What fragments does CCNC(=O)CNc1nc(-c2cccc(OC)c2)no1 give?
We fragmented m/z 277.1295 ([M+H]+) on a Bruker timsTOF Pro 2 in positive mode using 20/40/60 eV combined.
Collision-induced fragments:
Tall [30-100%] | 77.038 [C6H5+] / 92.026 / 107.050 [C7H7O+] / 129.066 / 149.071 [C8H9N2O+] / 175.051 [C9H7N2O2+]
Medium [5-30%] | 86.060 [C4H8NO+] / 101.035 / 204.079 [C10H10N3O2+] / 232.072 [C11H10N3O3+]
Short [0-5%] | 63.023 [C5H3+] / 79.054 [C6H7+]
